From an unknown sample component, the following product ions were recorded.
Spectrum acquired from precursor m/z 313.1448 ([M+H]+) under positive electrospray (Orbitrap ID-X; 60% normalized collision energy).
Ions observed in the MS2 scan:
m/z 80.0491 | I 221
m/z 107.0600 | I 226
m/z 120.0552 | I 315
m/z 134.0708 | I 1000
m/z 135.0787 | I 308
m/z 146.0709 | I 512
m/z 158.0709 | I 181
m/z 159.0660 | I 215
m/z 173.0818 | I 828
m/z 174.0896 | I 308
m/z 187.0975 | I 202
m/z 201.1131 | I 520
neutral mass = 312.1386
precursor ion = C17H18FN4O+
fragments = 201.1131 C11H13N4+, 174.0896 C9H10N4+, 173.0818 C9H9N4+, 146.0709 C8H8N3+, 120.0552 C6H6N3+
formula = C17H17FN4O
rdbe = 11
groups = aniline nitrogen; benzene ring; pyrazole; aryl fluoride
smiles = Fc1ccc(OCCNc2nccn3nc(C4CC4)cc23)cc1
